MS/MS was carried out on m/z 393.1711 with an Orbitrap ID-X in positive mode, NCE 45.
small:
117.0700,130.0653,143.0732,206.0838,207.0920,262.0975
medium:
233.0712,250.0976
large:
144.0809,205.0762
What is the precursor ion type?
[M+H]+
Monoisotopic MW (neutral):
392.1637
Precursor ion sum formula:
C25H21N4O+
Main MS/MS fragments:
233.0712 C15H9N2O+; 205.0762 C14H9N2+; 144.0809 C10H10N+
What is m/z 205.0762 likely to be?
C14H9N2+
The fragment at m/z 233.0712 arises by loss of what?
C10H12N2
Assigned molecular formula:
C25H20N4O
Unsaturation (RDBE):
18
Compound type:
Quinoline carboxamides
What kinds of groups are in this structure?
amide, benzene ring, pyridine, indole
Q: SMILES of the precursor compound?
O=C(NCCc1c[nH]c2ccccc12)c1cc(-c2cccnc2)nc2ccccc12
